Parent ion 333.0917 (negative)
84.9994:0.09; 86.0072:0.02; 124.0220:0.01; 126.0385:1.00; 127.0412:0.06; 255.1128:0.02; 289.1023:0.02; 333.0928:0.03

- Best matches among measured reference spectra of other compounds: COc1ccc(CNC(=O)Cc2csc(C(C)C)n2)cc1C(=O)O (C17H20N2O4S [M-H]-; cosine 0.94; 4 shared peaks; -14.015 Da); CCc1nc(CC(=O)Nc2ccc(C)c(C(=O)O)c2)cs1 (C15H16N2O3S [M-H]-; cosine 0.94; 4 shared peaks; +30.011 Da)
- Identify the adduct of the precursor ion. [M-H]-
- Which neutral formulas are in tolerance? C16H18N2O4S (+0.7 ppm), C12H21ClF2O6 (-1.5 ppm), C9H24ClN4O3PS (-1.6 ppm), C16H15FN2O5 (+7.4 ppm), C10H18ClF3N4O3 (-8.9 ppm); 85 CHNOPSFCl formulas within 10 ppm
- What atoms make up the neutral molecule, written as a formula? C16H18N2O4S
- Identify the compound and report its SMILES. CCc1nc(CC(=O)NCc2ccc(OC)c(C(=O)O)c2)cs1
- Title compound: 5-{[2-(2-ethyl-1,3-thiazol-4-yl)acetamido]methyl}-2-methoxybenzoic acid
- MS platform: Bruker timsTOF Pro 2
- Collision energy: 20/40/60 eV combined
- CCS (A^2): 176.6
